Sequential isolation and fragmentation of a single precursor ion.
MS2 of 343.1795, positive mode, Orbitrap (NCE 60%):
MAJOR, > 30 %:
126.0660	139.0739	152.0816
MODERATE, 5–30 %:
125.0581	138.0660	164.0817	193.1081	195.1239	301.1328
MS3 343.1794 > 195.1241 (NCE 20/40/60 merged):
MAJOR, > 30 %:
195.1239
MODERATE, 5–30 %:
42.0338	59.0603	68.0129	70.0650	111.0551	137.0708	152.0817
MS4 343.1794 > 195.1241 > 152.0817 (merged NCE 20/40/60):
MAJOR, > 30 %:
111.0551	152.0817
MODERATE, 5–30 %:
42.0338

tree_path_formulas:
C15H27N4O3S+ -(C6H12O2S)-> C9H15N4O+ -(C2H5N)-> C7H10N3O+
Question: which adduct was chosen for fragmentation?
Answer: [M+H]+
Question: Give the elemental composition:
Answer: C15H26N4O3S
Question: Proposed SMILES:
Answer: CCCOc1cc(N2CCN(S(=O)(=O)CCC)CC2)nc(C)n1
